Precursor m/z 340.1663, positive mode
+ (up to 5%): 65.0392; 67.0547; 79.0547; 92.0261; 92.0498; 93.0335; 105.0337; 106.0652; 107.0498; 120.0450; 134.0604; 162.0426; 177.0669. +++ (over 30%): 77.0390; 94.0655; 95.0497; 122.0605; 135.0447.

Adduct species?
[M+H]+
Which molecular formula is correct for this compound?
C19H21N3O3
Write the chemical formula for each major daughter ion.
122.0605 C7H8NO+; 95.0497 C6H7O+; 94.0655 C6H8N+; 79.0547 C6H7+; 77.0390 C6H5+
Compound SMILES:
COc1ccccc1-c1nnc(CNc2ccccc2OC(C)C)o1
Known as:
N-{[5-(2-methoxyphenyl)-1,3,4-oxadiazol-2-yl]methyl}-2-(propan-2-yloxy)aniline
Instrument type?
Bruker timsTOF Pro 2
Energy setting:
60 eV
CCS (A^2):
181.2
